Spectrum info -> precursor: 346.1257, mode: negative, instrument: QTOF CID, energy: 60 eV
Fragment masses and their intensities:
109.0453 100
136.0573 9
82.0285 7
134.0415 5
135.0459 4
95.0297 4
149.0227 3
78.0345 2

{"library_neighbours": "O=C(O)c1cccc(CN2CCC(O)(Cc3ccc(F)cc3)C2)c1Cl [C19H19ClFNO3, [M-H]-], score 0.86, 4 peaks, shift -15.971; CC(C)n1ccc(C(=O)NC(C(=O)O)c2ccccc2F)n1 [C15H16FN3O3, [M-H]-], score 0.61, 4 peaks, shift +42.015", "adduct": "[M-H]-", "candidate_formulas": "C19H19F2NO3 (-0.9 ppm), C15H26NO4PS (+2.8 ppm), C13H21F4NO5 (-7.5 ppm), C13H22ClN5O4 (-8.8 ppm); 68 CHNOPSFCl formulas within 10 ppm", "formula": "C19H19F2NO3", "fragments": "136.0573 C8H7FN-; 109.0453 C7H6F-; 82.0285 C4H4NO-", "smiles": "Fc1ccc(C(C(=O)O)N2CCC(O)(Cc3ccc(F)cc3)C2)cc1"}
